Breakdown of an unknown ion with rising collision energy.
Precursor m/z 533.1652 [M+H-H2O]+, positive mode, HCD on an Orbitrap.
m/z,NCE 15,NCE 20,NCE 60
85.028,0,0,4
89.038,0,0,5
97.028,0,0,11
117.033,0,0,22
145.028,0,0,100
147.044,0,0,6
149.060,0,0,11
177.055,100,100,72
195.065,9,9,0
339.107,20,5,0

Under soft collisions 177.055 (C10H9O3+) leads; under hard collisions 145.028 (C9H5O2+) leads.
Which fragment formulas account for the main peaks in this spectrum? 339.107 C16H19O8+, 177.055 C10H9O3+, 149.060 C9H9O2+, 145.028 C9H5O2+, 117.033 C8H5O+, 97.028 C5H5O2+. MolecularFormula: C26H30O13. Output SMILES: C=CC1C(OC2OC(CO)C(O)C(OC(=O)C=Cc3ccc(O)c(OC)c3)C2O)OC=C2C(=O)OCCC21O.
